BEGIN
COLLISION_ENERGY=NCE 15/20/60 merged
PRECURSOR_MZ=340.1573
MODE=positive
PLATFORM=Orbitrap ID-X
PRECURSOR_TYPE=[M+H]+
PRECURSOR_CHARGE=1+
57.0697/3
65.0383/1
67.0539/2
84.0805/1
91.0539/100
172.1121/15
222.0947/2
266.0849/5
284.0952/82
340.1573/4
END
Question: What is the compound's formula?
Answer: C17H25NO4S
Question: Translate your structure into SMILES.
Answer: CC(C)COC(=O)N1CCC(S(=O)(=O)Cc2ccccc2)CC1
